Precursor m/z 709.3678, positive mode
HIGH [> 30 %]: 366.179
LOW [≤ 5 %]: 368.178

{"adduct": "[2M+Na]+", "formula": "C19H25N3O3", "precursor_ion": "C38H50N6NaO6+", "instrument": "Bruker timsTOF Pro 2", "collision_energy": "60 eV", "ccs": "261.4"}
